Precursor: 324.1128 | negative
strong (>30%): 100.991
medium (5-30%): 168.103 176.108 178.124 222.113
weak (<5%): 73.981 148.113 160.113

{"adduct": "[M-H]-", "neutral_mass": "325.1193", "candidate_formulas": "C10H17F2N5O5 (+0.9 ppm), C8H19F4N5O2S (+1.6 ppm), C15H20ClN3O3 (+2.3 ppm); 46 CHNOPSFCl formulas within 10 ppm", "formula": "C15H20ClN3O3", "precursor_ion": "C15H19ClN3O3-", "fragments": "222.113 C12H16NO3-; 178.124 C11H16NO-; 176.108 C11H14NO-; 168.103 C9H14NO2-; 100.991 C3H2ClN2-", "rdbe": "7", "name": "1-[3-(4-chloro-1H-pyrazol-1-yl)propanoyl]-octahydro-1H-indole-2-carboxylic acid", "smiles": "C1CCCC2CC(C(=O)O)N(C(=O)CCn3cc(Cl)cn3)C12", "instrument": "Bruker timsTOF Pro 2", "collision_energy": "40 eV", "ccs": "176.0"}
